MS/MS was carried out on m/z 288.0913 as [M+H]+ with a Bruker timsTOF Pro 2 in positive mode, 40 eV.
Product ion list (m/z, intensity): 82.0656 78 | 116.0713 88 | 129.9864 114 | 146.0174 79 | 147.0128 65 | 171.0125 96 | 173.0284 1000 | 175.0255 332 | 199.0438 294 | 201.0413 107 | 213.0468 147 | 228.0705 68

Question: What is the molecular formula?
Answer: C12H15ClFN3O2
Question: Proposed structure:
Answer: COC(=O)CN1CCN(c2ncc(Cl)cc2F)CC1
Question: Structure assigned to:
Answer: methyl 2-[4-(5-chloro-3-fluoropyridin-2-yl)piperazin-1-yl]acetate
